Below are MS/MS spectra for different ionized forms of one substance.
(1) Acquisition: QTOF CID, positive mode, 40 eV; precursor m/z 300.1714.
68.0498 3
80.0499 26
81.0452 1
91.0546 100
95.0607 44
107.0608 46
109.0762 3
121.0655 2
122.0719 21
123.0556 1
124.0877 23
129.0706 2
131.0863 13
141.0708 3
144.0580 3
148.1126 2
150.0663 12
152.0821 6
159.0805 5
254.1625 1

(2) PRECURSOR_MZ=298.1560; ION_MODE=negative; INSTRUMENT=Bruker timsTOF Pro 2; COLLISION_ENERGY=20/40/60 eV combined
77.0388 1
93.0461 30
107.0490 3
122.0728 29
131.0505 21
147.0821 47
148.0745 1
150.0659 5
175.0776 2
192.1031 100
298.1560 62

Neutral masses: 299.1641 from 300.1714 as [M+H]+, 299.1633 from 298.1560 as [M-H]-.
- Formula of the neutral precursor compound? C17H21N3O2
- Exercise: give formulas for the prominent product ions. from the [M+H]+ precursor, 124.0877 C6H10N3+, 107.0608 C6H7N2+, 95.0607 C5H7N2+, 91.0546 C7H7+, 80.0499 C5H6N+
- Propose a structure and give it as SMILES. CC(O)(CCc1ccccc1)C(=O)N1CCc2[nH]ncc2C1
- Name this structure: 2-hydroxy-2-methyl-4-phenyl-1-{1H,4H,5H,6H,7H-pyrazolo[4,3-c]pyridin-5-yl}butan-1-one
